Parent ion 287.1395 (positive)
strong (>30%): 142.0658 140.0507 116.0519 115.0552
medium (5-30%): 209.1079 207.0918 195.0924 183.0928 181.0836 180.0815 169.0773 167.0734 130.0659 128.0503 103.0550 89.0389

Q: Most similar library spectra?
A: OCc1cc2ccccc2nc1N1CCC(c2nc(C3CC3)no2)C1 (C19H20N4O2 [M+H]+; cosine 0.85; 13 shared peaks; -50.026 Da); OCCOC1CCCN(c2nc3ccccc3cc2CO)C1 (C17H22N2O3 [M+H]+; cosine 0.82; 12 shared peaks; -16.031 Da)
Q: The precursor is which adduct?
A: [M+H]+
Q: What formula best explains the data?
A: C16H18N2O3
Q: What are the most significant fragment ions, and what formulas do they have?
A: 209.1079 C14H13N2+; 207.0918 C14H11N2+; 183.0928 C12H11N2+; 167.0734 C12H9N+; 142.0658 C10H8N+; 140.0507 C10H6N+; 130.0659 C9H8N+; 128.0503 C9H6N+
Q: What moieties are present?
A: carboxylic acid; alcohol; benzene ring; pyridine; pyrrolidine
Q: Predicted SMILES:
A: CC1(C(=O)O)CCN(c2nc3ccccc3cc2CO)C1
Q: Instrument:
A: Bruker timsTOF Pro 2
Q: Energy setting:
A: 60 eV
Q: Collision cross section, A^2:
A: 164.8
